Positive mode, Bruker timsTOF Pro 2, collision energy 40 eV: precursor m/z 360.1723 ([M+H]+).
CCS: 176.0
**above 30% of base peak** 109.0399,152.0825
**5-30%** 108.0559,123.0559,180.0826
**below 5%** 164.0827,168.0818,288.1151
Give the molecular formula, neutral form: C19H22FN3O3
Q: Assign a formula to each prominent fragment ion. 180.0826 C10H11FNO+, 168.0818 C9H11FNO+, 109.0399 C5H5N2O+, 108.0559 C5H6N3+
Unsaturation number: 10
Compound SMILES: Cc1cn(C2CCOCC2)nc1C(=O)N1CCOc2ccc(F)cc2C1
Proposed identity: 7-fluoro-4-[4-methyl-1-(oxan-4-yl)-1H-pyrazole-3-carbonyl]-2,3,4,5-tetrahydro-1,4-benzoxazepine
